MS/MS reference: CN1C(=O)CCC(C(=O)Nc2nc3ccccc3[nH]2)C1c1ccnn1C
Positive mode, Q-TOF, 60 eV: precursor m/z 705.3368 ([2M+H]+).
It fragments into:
160.0509 100 C8H6N3O+
194.1283 59 C10H16N3O+
134.0716 16 C7H8N3+
230.0947 11
220.1080 9 C11H14N3O2+
189.0686 6
163.0860 5 C9H11N2O+
124.0847 4
Collision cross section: 266.2
